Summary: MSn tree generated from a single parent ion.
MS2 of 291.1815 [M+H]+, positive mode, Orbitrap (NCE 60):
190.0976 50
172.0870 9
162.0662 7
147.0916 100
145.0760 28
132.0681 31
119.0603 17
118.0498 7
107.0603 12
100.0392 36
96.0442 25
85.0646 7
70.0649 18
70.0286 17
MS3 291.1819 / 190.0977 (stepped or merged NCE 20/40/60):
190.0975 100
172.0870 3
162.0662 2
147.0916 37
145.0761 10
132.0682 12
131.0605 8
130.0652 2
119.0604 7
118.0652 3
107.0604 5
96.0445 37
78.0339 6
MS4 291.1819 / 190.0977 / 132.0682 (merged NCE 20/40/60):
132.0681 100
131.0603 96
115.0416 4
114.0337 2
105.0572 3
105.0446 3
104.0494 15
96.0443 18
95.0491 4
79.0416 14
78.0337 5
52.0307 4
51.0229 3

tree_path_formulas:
C15H23N4O2+, minus C5H11NO gives C10H12N3O+, minus C2H4NO gives C8H8N2+
- Which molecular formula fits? C15H22N4O2
- Compound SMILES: COC1CCN(C(=O)NC2CCN(c3ccccn3)C2)C1
